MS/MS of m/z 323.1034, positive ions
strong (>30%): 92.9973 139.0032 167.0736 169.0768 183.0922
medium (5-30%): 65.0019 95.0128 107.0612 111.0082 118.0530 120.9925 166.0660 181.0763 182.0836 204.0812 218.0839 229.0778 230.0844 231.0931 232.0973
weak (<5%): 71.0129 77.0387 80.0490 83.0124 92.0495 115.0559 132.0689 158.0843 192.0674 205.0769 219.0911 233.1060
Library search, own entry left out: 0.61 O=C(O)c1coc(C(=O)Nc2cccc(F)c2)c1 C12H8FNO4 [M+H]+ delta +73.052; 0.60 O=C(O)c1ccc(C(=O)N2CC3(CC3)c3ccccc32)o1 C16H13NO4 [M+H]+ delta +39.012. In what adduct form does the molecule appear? [M+H]+. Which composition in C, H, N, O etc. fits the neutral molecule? C18H14N2O4. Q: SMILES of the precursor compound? O=C(O)c1coc(C(=O)Nc2ccccc2Nc2ccccc2)c1. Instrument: Bruker timsTOF Pro 2. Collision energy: 60 eV. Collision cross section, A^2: 176.8.
